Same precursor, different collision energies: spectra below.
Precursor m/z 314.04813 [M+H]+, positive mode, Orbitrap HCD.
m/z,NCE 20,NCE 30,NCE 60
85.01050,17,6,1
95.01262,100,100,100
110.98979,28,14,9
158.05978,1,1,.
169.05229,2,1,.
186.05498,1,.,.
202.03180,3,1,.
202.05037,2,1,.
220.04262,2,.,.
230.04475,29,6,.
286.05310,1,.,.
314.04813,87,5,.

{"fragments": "230.04475 C12H8NO4+, 110.98979 C5H3OS+, 95.01262 C5H3O2+, 85.01050 C4H5S+", "formula": "C16H11NO4S", "name": "3-[(2-thienylcarbonyl)amino]phenyl 2-furoate", "smiles": "O=C(Oc1cccc(NC(=O)c2cccs2)c1)c1ccco1"}
